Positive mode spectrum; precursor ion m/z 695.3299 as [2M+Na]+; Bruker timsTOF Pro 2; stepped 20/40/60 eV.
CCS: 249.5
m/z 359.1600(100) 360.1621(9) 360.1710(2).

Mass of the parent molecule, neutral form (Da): 336.1699
Formula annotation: C18H20N6O
